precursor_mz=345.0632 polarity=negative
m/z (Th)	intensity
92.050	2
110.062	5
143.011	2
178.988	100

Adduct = [M-H]-
Formula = C15H14ClF3N2O2
Rdbe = 8
Name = 4-chloro-N-[2-(3,5-dimethyl-1,2-oxazol-4-yl)ethyl]-3-(trifluoromethyl)benzamide
Smiles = Cc1noc(C)c1CCNC(=O)c1ccc(Cl)c(C(F)(F)F)c1
Instrument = Bruker timsTOF Pro 2
Collision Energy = 40 eV
Ccs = 176.7
